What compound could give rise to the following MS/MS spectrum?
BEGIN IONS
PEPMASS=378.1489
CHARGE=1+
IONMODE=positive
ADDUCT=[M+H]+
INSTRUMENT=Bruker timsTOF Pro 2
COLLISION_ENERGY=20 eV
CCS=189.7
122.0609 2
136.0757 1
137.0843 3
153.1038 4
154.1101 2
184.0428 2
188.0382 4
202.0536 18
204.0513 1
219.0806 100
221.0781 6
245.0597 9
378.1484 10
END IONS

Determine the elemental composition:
C18H23N3O4S
SMILES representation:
CNC(=O)C1CCS(=O)(=O)C12CN(C(=O)NC1Cc3ccccc3C1)C2
